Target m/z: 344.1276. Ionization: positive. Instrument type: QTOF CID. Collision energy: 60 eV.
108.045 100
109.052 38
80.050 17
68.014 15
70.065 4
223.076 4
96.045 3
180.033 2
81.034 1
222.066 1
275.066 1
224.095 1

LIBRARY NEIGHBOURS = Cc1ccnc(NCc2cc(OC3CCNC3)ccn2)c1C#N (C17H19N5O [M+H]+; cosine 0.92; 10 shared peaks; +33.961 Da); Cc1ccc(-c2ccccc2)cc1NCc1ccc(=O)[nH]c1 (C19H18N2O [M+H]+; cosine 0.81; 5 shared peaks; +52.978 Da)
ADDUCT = [M+H]+
FORMULA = C17H18ClN5O
PRECURSOR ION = C17H19ClN5O+
FRAGMENTS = 108.045 C6H6NO+, 80.050 C5H6N+, 70.065 C4H8N+
DIAGNOSTIC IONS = 70.065 = pyrrolinium (proline/pyrrolidine immonium)
SMILES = Cc1c(Cl)cnc(NCc2cc(OC3CCNC3)ccn2)c1C#N
NAME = 5-chloro-4-methyl-2-({[4-(pyrrolidin-3-yloxy)pyridin-2-yl]methyl}amino)pyridine-3-carbonitrile
